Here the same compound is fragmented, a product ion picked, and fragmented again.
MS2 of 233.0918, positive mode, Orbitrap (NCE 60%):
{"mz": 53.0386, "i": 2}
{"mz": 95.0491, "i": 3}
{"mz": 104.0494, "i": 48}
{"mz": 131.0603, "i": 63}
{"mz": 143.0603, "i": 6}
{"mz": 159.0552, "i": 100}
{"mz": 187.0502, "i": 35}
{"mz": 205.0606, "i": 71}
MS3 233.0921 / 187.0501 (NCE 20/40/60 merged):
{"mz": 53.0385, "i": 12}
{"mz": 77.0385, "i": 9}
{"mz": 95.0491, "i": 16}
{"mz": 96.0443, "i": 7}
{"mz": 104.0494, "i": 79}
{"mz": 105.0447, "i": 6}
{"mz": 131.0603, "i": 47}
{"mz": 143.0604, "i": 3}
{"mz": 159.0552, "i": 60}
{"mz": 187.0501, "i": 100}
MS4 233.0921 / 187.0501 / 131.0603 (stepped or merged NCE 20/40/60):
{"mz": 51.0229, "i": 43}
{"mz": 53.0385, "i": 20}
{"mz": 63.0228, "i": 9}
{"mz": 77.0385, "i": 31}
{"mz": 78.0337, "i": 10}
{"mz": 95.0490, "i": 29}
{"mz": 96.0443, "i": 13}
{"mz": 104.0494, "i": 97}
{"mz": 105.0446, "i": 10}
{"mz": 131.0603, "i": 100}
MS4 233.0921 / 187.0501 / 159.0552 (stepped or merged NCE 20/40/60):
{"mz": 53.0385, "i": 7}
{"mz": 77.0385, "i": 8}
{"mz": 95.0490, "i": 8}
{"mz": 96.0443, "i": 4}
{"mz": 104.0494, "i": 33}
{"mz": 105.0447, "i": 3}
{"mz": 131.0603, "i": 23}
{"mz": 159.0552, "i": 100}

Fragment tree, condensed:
C12H13N2O3+, minus C2H6O gives C10H7N2O2+, minus C2O2 gives C8H7N2+
C12H13N2O3+, minus C2H6O gives C10H7N2O2+, minus CO gives C9H7N2O+
ADDUCT	[M+H]+
FORMULA	C12H12N2O3
NP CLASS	Alkaloids; Nicotinic acid alkaloids; Pyridine alkaloids
NAME	nalidixic acid
SMILES	CCn1cc(C(=O)O)c(=O)c2ccc(C)nc21
